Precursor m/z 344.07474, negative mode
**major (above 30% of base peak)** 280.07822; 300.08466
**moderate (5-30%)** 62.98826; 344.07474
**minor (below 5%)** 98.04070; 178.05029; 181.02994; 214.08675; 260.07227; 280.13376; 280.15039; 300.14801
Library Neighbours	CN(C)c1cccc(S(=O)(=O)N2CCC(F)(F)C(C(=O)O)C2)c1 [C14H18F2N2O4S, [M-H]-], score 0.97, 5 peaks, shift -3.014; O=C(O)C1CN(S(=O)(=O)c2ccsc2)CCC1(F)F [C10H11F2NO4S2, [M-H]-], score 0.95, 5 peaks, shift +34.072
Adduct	[M-H]-
Neutral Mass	345.0824
Formula	C15H14F3NO5
Fragments	300.08466 C14H13F3NO3-, 280.07822 C14H12F2NO3-, 260.07227 C14H11FNO3-, 178.05029 C9H8NO3-
Rdbe	8
Smiles	O=C(c1ccc2c(c1)OCCO2)N1CCC(C(=O)O)(C(F)(F)F)C1
Instrument	Orbitrap ID-X
Collision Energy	NCE 15
